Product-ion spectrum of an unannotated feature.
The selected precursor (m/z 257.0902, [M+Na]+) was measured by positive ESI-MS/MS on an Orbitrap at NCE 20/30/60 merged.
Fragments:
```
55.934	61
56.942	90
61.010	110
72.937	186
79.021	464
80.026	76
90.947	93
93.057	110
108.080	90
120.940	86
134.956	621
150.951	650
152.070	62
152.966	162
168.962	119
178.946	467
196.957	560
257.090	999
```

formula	C12H14N2O3
smiles	O=C(O)C1CCN(C(=O)c2ccccn2)CC1
